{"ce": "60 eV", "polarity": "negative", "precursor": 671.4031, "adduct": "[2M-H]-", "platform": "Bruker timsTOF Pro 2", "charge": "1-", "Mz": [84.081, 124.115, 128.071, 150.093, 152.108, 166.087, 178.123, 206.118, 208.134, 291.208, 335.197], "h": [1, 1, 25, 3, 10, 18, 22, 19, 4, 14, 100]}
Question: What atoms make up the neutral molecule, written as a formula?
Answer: C18H28N2O4
Question: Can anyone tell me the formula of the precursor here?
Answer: C36H55N4O8-
Question: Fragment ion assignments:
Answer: 335.197 C18H27N2O4-; 178.123 C11H16NO-; 128.071 C6H10NO2-
Question: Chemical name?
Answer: 1-(1-cycloheptyl-5-oxopyrrolidine-3-carbonyl)piperidine-2-carboxylic acid
Question: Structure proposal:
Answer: O=C(O)C1CCCCN1C(=O)C1CC(=O)N(C2CCCCCC2)C1
